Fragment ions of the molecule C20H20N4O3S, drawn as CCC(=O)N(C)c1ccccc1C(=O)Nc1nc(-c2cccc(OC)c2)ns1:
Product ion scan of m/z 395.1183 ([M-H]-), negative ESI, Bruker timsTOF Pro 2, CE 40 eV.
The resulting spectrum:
**+++ (> 30 %)** 174.067
**++ (5–30 %)** 97.041 230.094 339.093 [C17H15N4O2S-]
**+ (≤ 5 %)** 206.040 [C9H8N3OS-] 262.067 324.069
